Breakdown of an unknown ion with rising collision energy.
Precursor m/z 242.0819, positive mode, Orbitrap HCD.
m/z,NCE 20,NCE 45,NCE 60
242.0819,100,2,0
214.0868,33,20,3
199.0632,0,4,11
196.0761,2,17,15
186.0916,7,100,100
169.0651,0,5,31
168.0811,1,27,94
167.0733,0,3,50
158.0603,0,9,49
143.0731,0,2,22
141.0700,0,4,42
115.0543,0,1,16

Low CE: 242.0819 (C14H12NO3+) most intense. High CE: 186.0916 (C12H12NO+) most intense.
Question: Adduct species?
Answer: [M+H]+
Question: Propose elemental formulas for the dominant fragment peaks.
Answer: 214.0868 C13H12NO2+; 199.0632 C12H9NO2+; 196.0761 C13H10NO+; 186.0916 C12H12NO+; 169.0651 C12H9O+; 168.0811 C12H10N+; 167.0733 C12H9N+; 158.0603 C10H8NO+
Question: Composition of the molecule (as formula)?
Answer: C14H11NO3
Question: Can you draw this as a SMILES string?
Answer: CC1(C)C(=O)NC2=C1C(=O)C(=O)c1ccccc12
